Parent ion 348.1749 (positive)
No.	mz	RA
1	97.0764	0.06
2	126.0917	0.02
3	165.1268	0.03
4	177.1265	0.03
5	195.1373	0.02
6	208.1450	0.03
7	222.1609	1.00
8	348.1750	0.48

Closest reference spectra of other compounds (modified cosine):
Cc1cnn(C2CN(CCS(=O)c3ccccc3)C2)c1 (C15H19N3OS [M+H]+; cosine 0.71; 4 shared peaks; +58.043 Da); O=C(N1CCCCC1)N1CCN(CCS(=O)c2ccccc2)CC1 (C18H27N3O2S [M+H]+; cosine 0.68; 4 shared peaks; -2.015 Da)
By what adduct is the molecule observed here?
[M+H]+
Formula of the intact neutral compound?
C18H25N3O2S
Functional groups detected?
tertiary amine; benzene ring; morpholine; pyrazole
Putative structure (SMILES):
Cc1cc(C)n(CC2CN(CCS(=O)c3ccccc3)CCO2)n1
MS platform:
Bruker timsTOF Pro 2
Which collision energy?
20 eV
Collision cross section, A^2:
179.0
